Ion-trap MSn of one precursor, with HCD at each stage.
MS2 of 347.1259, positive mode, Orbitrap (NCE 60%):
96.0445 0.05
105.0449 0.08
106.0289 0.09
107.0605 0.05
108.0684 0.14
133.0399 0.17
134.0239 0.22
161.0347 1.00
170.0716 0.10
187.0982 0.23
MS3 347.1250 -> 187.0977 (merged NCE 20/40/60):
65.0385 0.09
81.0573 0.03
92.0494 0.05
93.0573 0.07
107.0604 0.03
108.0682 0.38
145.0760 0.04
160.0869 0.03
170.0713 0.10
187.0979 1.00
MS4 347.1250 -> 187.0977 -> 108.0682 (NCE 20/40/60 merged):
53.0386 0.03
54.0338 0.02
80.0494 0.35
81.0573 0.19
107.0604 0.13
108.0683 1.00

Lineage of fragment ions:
C18H15N6O2+ -(C8H4N2O2)-> C10H11N4+ -(C4H3N2)-> C6H8N2+
ADDUCT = [M+H]+
FORMULA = C18H14N6O2
SMILES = O=C(Nc1ccc(Nc2ncccn2)cc1)c1cn[nH]c1-c1ccco1
